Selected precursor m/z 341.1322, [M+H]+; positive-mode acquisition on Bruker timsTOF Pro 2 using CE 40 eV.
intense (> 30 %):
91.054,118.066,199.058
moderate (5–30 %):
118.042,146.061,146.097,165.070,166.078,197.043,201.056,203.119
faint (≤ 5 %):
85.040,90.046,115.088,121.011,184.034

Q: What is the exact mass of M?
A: 340.1245
Q: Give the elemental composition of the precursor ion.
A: C19H21N2O2S+
Q: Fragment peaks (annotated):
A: 199.058 C13H11S+; 197.043 C13H9S+; 146.061 C9H8NO+; 118.066 C8H8N+; 91.054 C7H7+
Q: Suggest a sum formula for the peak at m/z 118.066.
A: C8H8N+
Q: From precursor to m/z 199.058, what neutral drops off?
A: C6H10N2O2
Q: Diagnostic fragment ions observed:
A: 91.054 = benzyl/tropylium
Q: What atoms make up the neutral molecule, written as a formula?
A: C19H20N2O2S
Q: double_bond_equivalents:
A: 11
Q: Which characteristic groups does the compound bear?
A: amide, thioether, benzene ring
Q: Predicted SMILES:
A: O=C(CNC(=O)C(Sc1ccccc1)c1ccccc1)NC1CC1
